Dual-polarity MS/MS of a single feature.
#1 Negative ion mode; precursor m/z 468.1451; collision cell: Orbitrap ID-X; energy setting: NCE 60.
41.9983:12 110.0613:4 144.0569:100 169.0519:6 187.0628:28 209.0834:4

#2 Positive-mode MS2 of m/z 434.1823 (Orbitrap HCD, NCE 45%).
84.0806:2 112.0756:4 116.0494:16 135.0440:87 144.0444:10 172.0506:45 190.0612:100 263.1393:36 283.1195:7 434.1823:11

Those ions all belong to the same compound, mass 433.1757 from 468.1451 as [M+Cl]-; 433.1750 from 434.1823 as [M+H]+.
{"formula": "C23H23N5O4", "fragments": "from the [M+Cl]- precursor, 187.0628 C9H7N4O-; 169.0519 C9H5N4-; 144.0569 C8H6N3-; 110.0613 C6H8NO-; 41.9983 CNO-", "smiles": "C1CCN(C(=O)c2cc(-c3ccncc3)n[nH]2)CC1C(=O)NCc1ccc2c(c1)OCO2", "name": "N-[(2H-1,3-BENZODIOXOL-5-YL)METHYL]-1-[5-(PYRIDIN-4-YL)-1H-PYRAZOLE-3-CARBONYL]PIPERIDINE-3-CARBOXAMIDE"}
